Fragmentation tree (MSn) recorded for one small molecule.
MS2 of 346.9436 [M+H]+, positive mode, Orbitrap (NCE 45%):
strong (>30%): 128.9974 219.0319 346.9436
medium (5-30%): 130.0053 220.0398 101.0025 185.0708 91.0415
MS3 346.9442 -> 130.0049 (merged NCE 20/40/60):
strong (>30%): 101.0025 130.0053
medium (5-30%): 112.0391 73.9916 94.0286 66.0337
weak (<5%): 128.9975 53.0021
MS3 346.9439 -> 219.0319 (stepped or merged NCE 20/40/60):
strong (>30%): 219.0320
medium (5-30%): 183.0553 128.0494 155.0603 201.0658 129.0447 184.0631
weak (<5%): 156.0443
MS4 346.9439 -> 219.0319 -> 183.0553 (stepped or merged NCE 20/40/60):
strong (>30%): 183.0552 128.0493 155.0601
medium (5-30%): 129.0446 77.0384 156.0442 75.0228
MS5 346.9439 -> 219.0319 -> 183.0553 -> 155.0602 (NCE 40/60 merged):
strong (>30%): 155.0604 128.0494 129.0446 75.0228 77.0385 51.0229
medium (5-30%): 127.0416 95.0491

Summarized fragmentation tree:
C11H9ClIN2O+ -(C6H4IN)-> C5H5ClNO+
C11H9ClIN2O+ -(HI)-> C11H8ClN2O+ -(ClH)-> C11H7N2O+ -(CO)-> C10H7N2+
Based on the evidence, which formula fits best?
C11H8ClIN2O
Deduced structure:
Cc1nc(I)ccc1Oc1ccnc(Cl)c1
Best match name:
3-((2-chloropyridin-4-yl)oxy)-6-iodo-2-methylpyridine
